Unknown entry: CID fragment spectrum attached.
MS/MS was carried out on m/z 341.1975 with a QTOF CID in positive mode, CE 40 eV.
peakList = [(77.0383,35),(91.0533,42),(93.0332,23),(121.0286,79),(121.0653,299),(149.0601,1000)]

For [M+H]+ the neutral molecule weighs 341.1975 - 1.0073 = 340.1902.
formula_candidates=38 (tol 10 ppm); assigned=C19H24N4O2; error=+0.9 ppm; rdbe=10
Fragment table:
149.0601 C9H9O2+, loss of C10H16N4
121.0653 C8H9O+, loss of C11H16N4O
121.0286 C7H5O2+, loss of C12H20N4
91.0533 C7H7+, loss of C12H18N4O2
77.0383 C6H5+, loss of C13H20N4O2; phenyl
Likely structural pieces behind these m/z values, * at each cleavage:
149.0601 *C(=O)c1cccc(OCC)c1
121.0653 *c1cccc(OCC)c1
121.0286 *Oc1cccc(C(*)=O)c1
77.0383 *c1cccc(*)c1
The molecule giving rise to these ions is C1CN(C(=O)c2cccc(OCC)c2)CCC1c1n[nH]c(C2CC2)n1 (C19H24N4O2).
